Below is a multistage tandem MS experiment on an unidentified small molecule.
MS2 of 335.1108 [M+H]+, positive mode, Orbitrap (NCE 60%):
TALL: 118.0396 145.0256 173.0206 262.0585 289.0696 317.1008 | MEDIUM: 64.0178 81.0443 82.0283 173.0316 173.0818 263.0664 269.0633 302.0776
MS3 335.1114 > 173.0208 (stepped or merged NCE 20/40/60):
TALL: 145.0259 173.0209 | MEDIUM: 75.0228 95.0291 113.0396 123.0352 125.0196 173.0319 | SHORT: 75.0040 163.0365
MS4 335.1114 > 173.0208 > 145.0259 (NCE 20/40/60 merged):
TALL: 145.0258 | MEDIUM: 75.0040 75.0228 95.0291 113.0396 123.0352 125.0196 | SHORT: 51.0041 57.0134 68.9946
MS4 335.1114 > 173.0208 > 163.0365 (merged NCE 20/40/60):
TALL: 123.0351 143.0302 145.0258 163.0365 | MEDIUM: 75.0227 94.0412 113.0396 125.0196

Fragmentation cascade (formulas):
C16H14F3N4O+ -(C8H10N4)-> C8H4F3O+ -(CO)-> C7H4F3+
1. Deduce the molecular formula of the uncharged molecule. C16H13F3N4O
2. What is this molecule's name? N-{2-ETHYL-[1,2,4]TRIAZOLO[1,5-A]PYRIDIN-8-YL}-4-(TRIFLUOROMETHYL)BENZAMIDE
3. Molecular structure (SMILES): CCc1nc2c(NC(=O)c3ccc(C(F)(F)F)cc3)cccn2n1
